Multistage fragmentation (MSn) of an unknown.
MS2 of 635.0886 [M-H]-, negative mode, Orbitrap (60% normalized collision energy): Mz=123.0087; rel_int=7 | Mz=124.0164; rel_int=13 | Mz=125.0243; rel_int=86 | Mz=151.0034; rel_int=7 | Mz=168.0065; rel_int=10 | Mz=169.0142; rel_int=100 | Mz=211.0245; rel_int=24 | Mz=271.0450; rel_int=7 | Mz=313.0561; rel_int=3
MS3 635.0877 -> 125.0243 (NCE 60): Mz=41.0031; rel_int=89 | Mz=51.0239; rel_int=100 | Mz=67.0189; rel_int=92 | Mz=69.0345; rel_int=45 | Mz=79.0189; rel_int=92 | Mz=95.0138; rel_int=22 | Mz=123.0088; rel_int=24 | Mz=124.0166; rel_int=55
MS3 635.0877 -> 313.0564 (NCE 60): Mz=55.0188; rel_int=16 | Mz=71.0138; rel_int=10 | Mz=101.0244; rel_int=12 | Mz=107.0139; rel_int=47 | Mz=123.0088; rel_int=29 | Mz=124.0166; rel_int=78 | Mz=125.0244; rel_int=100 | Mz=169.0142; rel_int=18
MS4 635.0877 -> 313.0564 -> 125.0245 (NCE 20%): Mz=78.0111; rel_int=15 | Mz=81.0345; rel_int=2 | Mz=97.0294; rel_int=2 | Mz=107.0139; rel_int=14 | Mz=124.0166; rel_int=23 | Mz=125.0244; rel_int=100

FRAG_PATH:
C27H23O18- -(C21H18O15)-> C6H5O3-
C27H23O18- -(C14H10O9)-> C13H13O9- -(C7H8O6)-> C6H5O3-
FORMULA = C27H24O18
CLASS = Tannins
SMILES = C1(OC(=O)c2cc(O)c(O)c(O)c2)OC(COC(=O)c2cc(O)c(O)c(O)c2)C(O)C(OC(=O)c2cc(O)c(O)c(O)c2)C1O
NAME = 1,3,6-Tris-o-(3,4,5-trihydroxybenzoyl)hexopyranose
